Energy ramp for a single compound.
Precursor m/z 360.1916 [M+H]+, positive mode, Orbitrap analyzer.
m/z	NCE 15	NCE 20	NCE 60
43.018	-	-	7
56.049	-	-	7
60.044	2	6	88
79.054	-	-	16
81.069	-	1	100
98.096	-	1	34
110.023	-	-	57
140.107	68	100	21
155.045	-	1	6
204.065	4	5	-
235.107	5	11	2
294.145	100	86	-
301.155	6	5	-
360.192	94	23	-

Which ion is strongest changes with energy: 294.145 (C14H20N3O4+) at the low end, 81.069 (C6H9+) at the high end.
{"formula": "C19H25N3O4", "smiles": "CC(=O)NC1CCC(NC(=O)CN2C(=O)C3C4C=CC(C4)C3C2=O)CC1"}
